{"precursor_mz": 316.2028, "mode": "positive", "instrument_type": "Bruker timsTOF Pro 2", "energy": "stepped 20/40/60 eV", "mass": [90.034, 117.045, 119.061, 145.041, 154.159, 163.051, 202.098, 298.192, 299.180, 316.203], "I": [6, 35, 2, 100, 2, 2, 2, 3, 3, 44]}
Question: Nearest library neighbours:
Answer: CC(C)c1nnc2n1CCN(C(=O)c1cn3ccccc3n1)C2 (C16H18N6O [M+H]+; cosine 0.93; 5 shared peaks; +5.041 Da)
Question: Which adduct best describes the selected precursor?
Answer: [M+H]+
Question: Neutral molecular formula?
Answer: C18H25N3O2
Question: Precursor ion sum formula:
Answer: C18H26N3O2+
Question: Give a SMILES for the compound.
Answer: O=C(NCC(CO)CC1CCCCC1)c1ccc2[nH]cnc2c1
Question: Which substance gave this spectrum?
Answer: N-[2-(cyclohexylmethyl)-3-hydroxypropyl]-1H-1,3-benzodiazole-5-carboxamide
